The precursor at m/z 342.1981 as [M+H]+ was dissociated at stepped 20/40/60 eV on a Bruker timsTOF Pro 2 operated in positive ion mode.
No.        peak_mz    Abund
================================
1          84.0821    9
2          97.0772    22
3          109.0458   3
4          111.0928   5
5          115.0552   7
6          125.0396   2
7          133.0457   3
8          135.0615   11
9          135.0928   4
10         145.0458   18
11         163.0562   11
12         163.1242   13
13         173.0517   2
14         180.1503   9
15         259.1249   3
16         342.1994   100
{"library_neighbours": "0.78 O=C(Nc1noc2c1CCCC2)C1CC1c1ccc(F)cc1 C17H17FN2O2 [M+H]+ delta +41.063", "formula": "C20H24FN3O", "fragments": "163.0562 C10H8FO+, 145.0458 C10H6F+, 135.0615 C9H8F+, 97.0772 C5H9N2+, 84.0821 C5H10N+", "diagnostic_ions": "109.0458 = fluorobenzyl, 84.0821 = tetrahydropyridinium (piperidine type)", "smiles": "CCn1ccnc1C1CCCCN1C(=O)C1CC1c1ccc(F)cc1"}
